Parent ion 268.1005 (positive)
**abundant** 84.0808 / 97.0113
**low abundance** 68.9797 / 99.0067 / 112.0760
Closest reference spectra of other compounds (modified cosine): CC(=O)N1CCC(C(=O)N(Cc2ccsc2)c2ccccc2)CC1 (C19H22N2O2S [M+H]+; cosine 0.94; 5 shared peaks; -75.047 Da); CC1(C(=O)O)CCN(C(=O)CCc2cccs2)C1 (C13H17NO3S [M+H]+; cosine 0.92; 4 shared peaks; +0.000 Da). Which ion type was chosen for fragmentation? [M+H]+. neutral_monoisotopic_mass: 267.0929. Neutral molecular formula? C13H17NO3S. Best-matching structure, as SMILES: O=C(O)C1CCCN(C(=O)CCc2cccs2)C1. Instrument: Bruker timsTOF Pro 2. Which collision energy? 60 eV. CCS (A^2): 154.7.
